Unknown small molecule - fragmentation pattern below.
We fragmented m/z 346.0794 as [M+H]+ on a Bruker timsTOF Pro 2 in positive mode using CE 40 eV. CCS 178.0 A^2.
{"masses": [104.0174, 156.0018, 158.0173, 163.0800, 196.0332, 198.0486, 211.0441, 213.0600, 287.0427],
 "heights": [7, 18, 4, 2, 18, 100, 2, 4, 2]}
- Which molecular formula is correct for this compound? C14H17ClFN3O2S
- Annotation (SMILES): C1CC(NC(=O)CSCC(N)=O)CN1c1ccc(F)c(Cl)c1
